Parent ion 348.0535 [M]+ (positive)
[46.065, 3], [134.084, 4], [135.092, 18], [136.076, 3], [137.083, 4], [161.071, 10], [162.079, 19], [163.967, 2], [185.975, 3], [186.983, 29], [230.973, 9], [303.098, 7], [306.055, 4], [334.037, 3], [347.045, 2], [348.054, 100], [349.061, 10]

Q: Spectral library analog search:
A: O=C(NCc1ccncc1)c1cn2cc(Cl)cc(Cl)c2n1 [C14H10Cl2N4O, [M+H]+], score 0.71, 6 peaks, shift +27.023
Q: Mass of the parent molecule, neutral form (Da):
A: 348.0545
Q: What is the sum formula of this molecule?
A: C16H14Cl2N4O
Q: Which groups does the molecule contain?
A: amide; aniline nitrogen; benzene ring; pyridine; imidazole; aryl chloride
Q: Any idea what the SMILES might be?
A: N(C)(C)c1ccc(NC(=O)c2cn3cc(Cl)cc(Cl)c3n2)cc1
Q: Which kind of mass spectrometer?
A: Orbitrap ID-X
Q: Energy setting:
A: stepped or merged NCE 20/45/60
